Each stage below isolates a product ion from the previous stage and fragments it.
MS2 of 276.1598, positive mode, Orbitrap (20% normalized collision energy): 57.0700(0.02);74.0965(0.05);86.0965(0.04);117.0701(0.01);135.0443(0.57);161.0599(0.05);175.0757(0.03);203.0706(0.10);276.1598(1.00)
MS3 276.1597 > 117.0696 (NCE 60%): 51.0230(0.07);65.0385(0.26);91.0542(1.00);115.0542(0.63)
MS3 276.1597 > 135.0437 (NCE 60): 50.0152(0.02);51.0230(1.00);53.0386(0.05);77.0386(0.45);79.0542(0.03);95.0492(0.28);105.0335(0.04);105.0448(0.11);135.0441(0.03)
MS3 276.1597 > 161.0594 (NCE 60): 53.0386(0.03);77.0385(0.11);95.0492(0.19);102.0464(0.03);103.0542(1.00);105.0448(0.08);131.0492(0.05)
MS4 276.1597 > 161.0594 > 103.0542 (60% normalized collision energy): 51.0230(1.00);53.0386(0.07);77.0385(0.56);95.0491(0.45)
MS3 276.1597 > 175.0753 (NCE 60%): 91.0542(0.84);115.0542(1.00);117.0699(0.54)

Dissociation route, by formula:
C16H22NO3+ -(C7H13NO3)-> C9H9+
C16H22NO3+ -(C8H15NO)-> C8H7O2+
C16H22NO3+ -(C6H13NO)-> C10H9O2+ -(C2H2O2)-> C8H7+
C16H22NO3+ -(C5H11NO)-> C11H11O2+
Question: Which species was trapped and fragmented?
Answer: [M+H]+
Question: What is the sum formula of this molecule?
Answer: C16H21NO3
Question: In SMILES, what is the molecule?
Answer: CC(C)CNC(=O)CCC=Cc1ccc2c(c1)OCO2
